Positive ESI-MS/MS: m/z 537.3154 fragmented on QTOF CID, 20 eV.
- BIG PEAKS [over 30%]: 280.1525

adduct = [2M+Na]+
formula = C13H23NO4
fragments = 280.1525 C13H23NNaO4+
